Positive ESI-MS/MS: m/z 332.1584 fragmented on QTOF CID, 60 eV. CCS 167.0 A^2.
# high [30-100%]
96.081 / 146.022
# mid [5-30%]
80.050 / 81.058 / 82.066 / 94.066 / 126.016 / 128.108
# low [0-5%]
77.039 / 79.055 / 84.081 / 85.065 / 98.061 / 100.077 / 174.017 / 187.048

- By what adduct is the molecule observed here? [M+H]+
- From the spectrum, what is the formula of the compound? C15H20F3N3O2
- Structural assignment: COC1CC(CN(C)C(=O)c2ncccc2C(F)(F)F)N(C)C1
